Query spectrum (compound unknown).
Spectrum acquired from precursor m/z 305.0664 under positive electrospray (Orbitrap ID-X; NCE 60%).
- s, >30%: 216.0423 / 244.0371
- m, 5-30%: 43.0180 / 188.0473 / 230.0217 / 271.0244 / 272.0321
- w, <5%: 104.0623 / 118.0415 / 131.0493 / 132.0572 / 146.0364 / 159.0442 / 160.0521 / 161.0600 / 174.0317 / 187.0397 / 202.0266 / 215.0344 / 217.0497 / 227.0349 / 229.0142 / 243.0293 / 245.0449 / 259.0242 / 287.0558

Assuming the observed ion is [M+H]+, M is 305.0664 - 1.0073 = 304.0591 Da.
Got 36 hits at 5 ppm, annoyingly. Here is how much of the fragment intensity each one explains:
C10H9N8O2P +1.7 ppm, 61%
C15H12O7 +2.7 ppm, 97%
C13H14F2O4S +3.4 ppm, 66%
Since C15H12O7 explains more fragment intensity than any rival, it was chosen (+2.7 ppm, RDBE 10).
Fragment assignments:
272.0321 C14H8O6+, loss of CH5O
271.0244 C14H7O6+, loss of CH6O
244.0371 C13H8O5+, loss of C2H5O2
230.0217 C12H6O5+, loss of C3H7O2
216.0423 C12H8O4+, loss of C3H5O3
188.0473 C11H8O3+, loss of C4H5O4
43.0180 C2H3O+, loss of C13H10O6
These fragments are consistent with 8-hydroxy-7-methoxy-3-methyl-10-oxo-1H-pyrano[4,3-b]chromene-9-carboxylic acid, C15H12O7 (COc1cc2oc3c(c(=O)c2c(C(=O)O)c1O)COC(C)=C3).
